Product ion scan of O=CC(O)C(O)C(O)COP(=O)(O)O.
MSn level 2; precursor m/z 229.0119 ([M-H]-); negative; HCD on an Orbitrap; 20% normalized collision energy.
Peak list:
- 30-100%: 96.969
- 5-30%: 229.011 138.980 78.959
- 0-5%: 168.990
